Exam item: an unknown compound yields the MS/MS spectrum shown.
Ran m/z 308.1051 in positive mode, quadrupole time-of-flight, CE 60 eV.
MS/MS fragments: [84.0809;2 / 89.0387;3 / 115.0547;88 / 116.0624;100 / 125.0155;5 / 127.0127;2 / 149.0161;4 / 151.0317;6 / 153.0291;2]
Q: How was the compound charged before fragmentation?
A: [M+H]+
Q: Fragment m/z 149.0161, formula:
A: C9H6Cl+
Q: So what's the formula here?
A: C16H18ClNO3
Q: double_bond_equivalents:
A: 8
Q: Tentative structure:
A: O=C(O)C1CCCN(C(=O)C2(c3ccc(Cl)cc3)CC2)C1
